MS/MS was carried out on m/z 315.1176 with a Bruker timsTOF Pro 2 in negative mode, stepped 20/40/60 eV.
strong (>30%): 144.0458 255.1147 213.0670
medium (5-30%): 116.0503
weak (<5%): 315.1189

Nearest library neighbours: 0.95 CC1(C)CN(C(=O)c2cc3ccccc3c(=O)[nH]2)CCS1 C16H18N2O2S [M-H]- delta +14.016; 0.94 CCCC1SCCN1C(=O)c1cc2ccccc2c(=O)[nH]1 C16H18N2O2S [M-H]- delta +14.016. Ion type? [M-H]-. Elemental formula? C17H20N2O2S. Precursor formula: C17H19N2O2S-. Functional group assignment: amide; thioether; benzene ring; pyridine. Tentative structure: CC(C)C1CN(C(=O)c2cc3ccccc3c(=O)[nH]2)CCS1. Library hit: 3-[2-(propan-2-yl)thiomorpholine-4-carbonyl]-1,2-dihydroisoquinolin-1-one.
